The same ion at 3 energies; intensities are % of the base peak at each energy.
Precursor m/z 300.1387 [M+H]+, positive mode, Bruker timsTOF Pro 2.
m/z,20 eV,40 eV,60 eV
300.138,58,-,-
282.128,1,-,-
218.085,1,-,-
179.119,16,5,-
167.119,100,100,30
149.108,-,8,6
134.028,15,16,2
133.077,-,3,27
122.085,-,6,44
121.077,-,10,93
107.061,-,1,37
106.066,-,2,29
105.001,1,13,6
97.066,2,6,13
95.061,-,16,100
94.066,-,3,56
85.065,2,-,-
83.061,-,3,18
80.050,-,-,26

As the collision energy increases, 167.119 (C9H15N2O+) gives way to 95.061 (C5H7N2+) as the dominant ion.
{"fragments": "179.119 C10H15N2O+, 167.119 C9H15N2O+, 134.028 C4H8NO2S+, 133.077 C8H9N2+, 122.085 C7H10N2+, 121.077 C7H9N2+, 107.061 C6H7N2+, 106.066 C7H8N+", "formula": "C13H21N3O3S", "smiles": "Cn1nccc1C1OCCCC1CNS(=O)(=O)C1CC1"}
